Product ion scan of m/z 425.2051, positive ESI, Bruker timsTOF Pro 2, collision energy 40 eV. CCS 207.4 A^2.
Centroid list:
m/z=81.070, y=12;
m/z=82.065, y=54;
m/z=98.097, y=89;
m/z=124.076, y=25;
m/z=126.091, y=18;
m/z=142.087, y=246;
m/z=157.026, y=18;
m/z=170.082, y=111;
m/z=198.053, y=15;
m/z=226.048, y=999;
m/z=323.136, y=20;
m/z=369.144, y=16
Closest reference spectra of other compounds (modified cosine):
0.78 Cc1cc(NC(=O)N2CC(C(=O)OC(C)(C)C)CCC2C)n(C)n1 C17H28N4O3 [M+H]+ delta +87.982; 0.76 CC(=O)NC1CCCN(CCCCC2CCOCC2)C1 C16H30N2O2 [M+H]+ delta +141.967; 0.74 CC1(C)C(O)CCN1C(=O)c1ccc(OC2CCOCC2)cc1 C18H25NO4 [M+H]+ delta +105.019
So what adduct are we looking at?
[M+H]+
Formulas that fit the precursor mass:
C22H27F3N2O3 (+1.1 ppm), C17H25FN8O4 (-1.1 ppm), C19H31F3N2O3S (-6.9 ppm); 131 CHNOPSFCl formulas within 10 ppm
Molecular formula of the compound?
C22H27F3N2O3
Proposed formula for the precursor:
C22H28F3N2O3+
Interpreted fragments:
226.048 C11H7F3NO+; 170.082 C8H12NO3+; 142.087 C7H12NO2+
What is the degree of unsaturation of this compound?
9
Proper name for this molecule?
tert-butyl 4-methyl-1-[1-methyl-5-(trifluoromethyl)-1H-indole-2-carbonyl]piperidine-4-carboxylate
2D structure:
Cn1c(C(=O)N2CCC(C)(C(=O)OC(C)(C)C)CC2)cc2cc(C(F)(F)F)ccc21
